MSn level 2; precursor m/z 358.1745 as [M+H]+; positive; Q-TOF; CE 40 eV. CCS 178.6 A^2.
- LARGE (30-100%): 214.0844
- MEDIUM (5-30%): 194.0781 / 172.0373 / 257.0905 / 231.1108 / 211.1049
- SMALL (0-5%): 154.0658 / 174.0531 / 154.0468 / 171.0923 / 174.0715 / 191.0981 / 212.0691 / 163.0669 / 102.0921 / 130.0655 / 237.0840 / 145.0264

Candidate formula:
C17H22F3N3O2
What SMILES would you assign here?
O=C(NC1CCN(c2ccccc2C(F)(F)F)C1)NC1(CO)CCC1
